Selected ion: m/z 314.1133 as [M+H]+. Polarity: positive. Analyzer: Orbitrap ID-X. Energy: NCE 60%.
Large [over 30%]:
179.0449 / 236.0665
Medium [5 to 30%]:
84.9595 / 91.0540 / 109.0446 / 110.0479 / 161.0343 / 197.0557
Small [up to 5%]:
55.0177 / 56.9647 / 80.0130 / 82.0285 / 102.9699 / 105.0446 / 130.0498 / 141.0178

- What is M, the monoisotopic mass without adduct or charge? 313.1063
- What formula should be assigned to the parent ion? C16H16N3O4+
- Assign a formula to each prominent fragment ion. 236.0665 C10H10N3O4+; 91.0540 C7H7+
- Propose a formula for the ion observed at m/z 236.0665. C10H10N3O4+
- Loss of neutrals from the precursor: C6H6 (benzene) to 236.0665
- Diagnostic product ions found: 91.0540 = benzyl/tropylium
- Which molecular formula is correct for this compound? C16H15N3O4
- Ring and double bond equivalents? 11
- Substructures: phenol, benzene ring, pyridine, pyrimidine
- Suggested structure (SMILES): Cn1c(=O)c2c(=O)c(Cc3ccccc3)c(O)[nH]c2n(C)c1=O
